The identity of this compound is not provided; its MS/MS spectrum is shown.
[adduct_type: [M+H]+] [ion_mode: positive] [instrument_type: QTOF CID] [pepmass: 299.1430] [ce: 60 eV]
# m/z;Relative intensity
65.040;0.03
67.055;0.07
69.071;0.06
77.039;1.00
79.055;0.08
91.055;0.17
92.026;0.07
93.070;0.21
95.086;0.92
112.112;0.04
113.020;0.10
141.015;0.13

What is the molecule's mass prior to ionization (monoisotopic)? 298.1351. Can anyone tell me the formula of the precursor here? C14H23N2O3S+. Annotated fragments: 95.086 C7H11+; 93.070 C7H9+; 91.055 C7H7+; 79.055 C6H7+; 77.039 C6H5+. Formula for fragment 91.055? C7H7+. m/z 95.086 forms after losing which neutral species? C7H12N2O3S. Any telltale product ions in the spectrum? 77.039 = phenyl. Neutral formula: C14H22N2O3S. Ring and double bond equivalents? 5. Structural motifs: methoxy, primary amine, sulfonamide, benzene ring. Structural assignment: O(C)c1ccccc1S(=O)(=O)NC1CCCCC1CN.
